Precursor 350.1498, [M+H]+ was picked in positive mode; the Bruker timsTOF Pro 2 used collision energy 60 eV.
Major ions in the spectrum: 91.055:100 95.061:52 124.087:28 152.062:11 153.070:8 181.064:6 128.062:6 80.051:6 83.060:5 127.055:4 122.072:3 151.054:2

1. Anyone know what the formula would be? C20H19N3O3
2. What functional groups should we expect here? amide, phenol, benzene ring, pyrazole
3. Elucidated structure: C1Cc2[nH]ncc2CN1C(=O)c1cc(OCc2ccccc2)ccc1O
